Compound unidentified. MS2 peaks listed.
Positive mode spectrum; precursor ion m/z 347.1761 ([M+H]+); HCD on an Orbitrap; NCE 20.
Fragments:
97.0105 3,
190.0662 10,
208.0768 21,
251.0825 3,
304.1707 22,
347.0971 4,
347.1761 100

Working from [M+H]+: M = 347.1761 - 1.0073 = 346.1688 Da.
formula_candidates=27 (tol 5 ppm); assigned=C19H23FN2O3; error=-1.3 ppm; rdbe=9
Fragments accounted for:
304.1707 C18H23FNO2+, loss of isocyanic acid (CHNO)
208.0768 C11H11FNO2+, loss of C8H13NO
190.0662 C11H9FNO+, loss of C8H15NO2
Formula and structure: C19H23FN2O3; O(CC1CCCCC1)C(=O)C1=C(C)NC(=O)NC1c1ccccc1F
